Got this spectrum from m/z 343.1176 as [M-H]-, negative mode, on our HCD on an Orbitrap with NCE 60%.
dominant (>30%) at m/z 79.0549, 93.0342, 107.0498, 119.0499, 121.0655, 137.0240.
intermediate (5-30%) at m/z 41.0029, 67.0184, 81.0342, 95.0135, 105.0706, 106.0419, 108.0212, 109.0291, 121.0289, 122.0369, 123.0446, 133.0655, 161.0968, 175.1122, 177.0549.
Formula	C19H20O6
Smiles	CC1CC2(O)OC(=O)C3=C2C(CCC3)C12CC(c1ccoc1)OC2=O
